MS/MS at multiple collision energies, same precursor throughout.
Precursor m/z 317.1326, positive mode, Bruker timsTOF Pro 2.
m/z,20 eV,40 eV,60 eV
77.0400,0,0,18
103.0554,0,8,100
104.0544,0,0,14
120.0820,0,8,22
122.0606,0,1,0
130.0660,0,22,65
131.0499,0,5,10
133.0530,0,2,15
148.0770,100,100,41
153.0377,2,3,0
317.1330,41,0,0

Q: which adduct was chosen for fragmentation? [M+H]+
Peak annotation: 148.0770 C9H10NO+; 133.0530 C8H7NO+; 130.0660 C9H8N+; 120.0820 C8H10N+
Which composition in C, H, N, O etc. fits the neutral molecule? C17H20N2O2S
Any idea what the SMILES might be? c1(=O)ccc2c([nH]1)CCCC2NC(=O)CCCc1cccs1
Library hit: N-(2-oxo-1,2,5,6,7,8-hexahydroquinolin-5-yl)-4-(thiophen-2-yl)butanamide
